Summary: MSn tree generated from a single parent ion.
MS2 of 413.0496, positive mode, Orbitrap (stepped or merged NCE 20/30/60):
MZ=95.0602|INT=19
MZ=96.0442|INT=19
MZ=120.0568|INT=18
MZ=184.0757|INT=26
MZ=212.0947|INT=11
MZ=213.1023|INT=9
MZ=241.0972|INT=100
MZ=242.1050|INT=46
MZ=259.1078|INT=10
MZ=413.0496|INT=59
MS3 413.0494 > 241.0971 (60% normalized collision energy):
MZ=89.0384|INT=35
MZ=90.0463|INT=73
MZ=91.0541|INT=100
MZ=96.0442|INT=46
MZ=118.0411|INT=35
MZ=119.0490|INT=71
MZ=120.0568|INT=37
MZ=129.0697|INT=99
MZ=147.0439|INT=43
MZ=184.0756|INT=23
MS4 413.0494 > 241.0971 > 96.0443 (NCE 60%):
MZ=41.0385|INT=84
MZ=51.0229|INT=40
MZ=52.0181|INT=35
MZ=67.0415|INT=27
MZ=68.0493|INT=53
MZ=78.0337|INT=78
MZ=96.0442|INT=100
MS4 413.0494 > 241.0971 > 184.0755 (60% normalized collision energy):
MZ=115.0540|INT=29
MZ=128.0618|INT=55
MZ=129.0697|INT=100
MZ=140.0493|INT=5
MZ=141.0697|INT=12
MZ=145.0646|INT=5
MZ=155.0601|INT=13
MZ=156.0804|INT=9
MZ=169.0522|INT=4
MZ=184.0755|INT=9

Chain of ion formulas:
C20H18BrN2O3+ -(C6H5BrO)-> C14H13N2O2+ -(C2H3NO)-> C12H10NO+
1. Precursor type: [M+H]+
2. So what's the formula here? C20H17BrN2O3
3. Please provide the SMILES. c1(NC(=O)c2ccc(OC)c(COc3ccccc3Br)c2)cccnc1
